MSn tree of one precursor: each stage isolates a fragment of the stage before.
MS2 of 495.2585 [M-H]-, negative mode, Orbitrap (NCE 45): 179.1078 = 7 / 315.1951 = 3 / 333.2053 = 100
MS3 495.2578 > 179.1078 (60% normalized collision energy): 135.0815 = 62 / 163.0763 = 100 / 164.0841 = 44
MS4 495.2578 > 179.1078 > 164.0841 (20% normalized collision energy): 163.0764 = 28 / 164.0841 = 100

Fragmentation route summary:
C26H39O9- -(C15H24O7)-> C11H15O2- -(CH3)-> C10H12O2-
Q: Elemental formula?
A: C26H40O9
Q: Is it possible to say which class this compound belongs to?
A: Terpene glycosides
Q: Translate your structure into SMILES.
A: CC(C)c1cc2c(c(O)c1OC1OC(CO)C(O)C(O)C1O)CC1(O)CCC(O)C(C)(C)C1CC2
